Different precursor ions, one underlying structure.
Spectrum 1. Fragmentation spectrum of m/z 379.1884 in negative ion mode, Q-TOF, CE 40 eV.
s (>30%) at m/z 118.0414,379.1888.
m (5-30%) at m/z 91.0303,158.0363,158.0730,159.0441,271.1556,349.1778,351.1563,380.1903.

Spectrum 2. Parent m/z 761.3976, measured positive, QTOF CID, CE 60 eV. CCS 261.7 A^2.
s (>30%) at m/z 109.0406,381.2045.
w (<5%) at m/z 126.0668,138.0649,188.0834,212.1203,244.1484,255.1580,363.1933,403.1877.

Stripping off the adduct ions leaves 380.1957 from 379.1884 as [M-H]-; 380.1952 from 761.3976 as [2M+H]+.
Formula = C20H24N6O2
Fragments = from the [M-H]- precursor, 351.1563 C18H19N6O2-; 349.1778 C19H21N6O-; 271.1556 C15H19N4O-; 158.0363 C8H4N3O-; 118.0414 C6H4N3-
Smiles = C1CN(C(=O)c2cn(C)cn2)CCC1C1OCCC1Nc1ccc(C#N)cn1
